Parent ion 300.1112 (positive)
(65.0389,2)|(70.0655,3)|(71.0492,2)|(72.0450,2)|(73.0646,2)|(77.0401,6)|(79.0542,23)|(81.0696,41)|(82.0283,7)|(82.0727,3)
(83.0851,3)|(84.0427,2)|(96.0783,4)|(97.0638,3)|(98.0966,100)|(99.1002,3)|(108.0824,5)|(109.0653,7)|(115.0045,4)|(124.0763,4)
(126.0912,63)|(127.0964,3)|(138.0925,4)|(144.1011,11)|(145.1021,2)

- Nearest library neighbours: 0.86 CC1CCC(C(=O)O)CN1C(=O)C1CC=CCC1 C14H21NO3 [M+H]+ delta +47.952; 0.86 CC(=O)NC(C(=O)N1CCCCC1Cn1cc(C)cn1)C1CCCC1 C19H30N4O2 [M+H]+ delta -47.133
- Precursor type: [M+H]+
- Formula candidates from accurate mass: C13H18ClN3O3 (+0.9 ppm), C12H18N3O4P (+1.4 ppm), C14H21NO2S2 (+8.5 ppm), C11H17ClF3N3O (+9.0 ppm); 33 CHNOPSFCl formulas within 10 ppm
- Neutral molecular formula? C13H18ClN3O3
- Fragment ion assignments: 144.1011 C7H14NO2+, 126.0912 C7H12NO+, 109.0653 C7H9O+, 98.0966 C6H12N+, 82.0283 C4H4NO+, 81.0696 C6H9+, 79.0542 C6H7+, 77.0401 C6H5+
- Structure, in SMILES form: CC1CCC(C(=O)O)CN1C(=O)CCn1cc(Cl)cn1
- Name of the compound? 1-[3-(4-chloro-1H-pyrazol-1-yl)propanoyl]-6-methylpiperidine-3-carboxylic acid
- MS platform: Bruker timsTOF Pro 2
- Which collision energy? 60 eV
- Collision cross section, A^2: 169.8
